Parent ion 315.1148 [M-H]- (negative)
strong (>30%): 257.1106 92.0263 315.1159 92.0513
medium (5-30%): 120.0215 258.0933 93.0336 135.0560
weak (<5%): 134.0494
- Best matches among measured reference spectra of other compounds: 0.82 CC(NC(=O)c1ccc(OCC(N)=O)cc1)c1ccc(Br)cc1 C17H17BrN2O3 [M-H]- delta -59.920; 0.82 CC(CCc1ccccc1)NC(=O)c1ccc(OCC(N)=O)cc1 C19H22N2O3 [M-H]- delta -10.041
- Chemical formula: C17H17FN2O3
- Proposed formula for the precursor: C17H16FN2O3-
- Which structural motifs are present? amide, benzene ring, aryl fluoride
- Any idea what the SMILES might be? Cc1ccc(CNC(=O)c2ccc(OCC(N)=O)cc2)cc1F
- MS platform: Bruker timsTOF Pro 2
- CE: stepped 20/40/60 eV
- CCS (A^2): 184.9
